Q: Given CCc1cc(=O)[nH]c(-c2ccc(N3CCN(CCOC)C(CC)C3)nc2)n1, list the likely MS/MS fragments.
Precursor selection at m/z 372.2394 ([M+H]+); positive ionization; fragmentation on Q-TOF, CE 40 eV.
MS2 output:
up to 5% | 130.1231 146.0720 200.0829 228.1022 241.1091 267.1248 299.1880
5 to 30% | 217.1093 229.1085 271.1566
over 30% | 243.1250 297.1722
Ion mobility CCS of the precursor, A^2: 198.3
